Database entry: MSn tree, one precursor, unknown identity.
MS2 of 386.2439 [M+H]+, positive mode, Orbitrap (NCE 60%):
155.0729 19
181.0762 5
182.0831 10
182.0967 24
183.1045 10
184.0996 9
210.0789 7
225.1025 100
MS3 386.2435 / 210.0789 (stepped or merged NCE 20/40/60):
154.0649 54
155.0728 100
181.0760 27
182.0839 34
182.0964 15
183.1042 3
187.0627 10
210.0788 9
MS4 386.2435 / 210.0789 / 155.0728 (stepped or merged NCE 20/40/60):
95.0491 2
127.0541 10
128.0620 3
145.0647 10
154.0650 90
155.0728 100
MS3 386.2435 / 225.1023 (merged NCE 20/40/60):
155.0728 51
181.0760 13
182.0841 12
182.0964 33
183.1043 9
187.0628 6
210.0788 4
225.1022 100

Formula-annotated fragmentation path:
C22H32N3O3+, minus C9H22NO2 gives C13H10N2O+, minus C2HNO gives C11H9N+
C22H32N3O3+, minus C8H19NO2 gives C14H13N2O+
Neutral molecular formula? C22H31N3O3. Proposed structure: CC(NC(=O)NC(CO)CC(O)C(C)(C)C)c1ccc(-c2ccncc2)cc1. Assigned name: 3-(1,4-dihydroxy-5,5-dimethylhexan-2-yl)-1-{1-[4-(pyridin-4-yl)phenyl]ethyl}urea.
